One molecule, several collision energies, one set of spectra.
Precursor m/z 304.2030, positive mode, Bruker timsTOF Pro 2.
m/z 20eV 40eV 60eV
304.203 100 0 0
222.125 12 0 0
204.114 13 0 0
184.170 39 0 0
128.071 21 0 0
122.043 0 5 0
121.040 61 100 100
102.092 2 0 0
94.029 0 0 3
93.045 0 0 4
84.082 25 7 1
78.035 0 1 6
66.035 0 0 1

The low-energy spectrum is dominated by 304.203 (C17H26N3O2+), the high-energy spectrum by 121.040 (C6H5N2O+).
What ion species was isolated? [M+H]+
Assigned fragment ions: 222.125 C11H16N3O2+, 204.114 C11H14N3O+, 184.170 C11H22NO+, 128.071 C6H10NO2+, 121.040 C6H5N2O+, 84.082 C5H10N+
What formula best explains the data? C17H25N3O2
2D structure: n1cccc(NC(=O)N2CCC(OC3CCCCC3)CC2)c1
So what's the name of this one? 4-(cyclohexyloxy)-N-(pyridin-3-yl)piperidine-1-carboxamide
